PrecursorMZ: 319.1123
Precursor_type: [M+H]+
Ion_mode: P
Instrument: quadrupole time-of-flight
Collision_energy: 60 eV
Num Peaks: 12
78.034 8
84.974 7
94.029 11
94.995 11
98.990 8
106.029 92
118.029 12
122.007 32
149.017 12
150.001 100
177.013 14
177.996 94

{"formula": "C16H18N2O3S", "smiles": "O=C(c1csc(-c2ccoc2)n1)N1CCOCC1CC1CC1"}
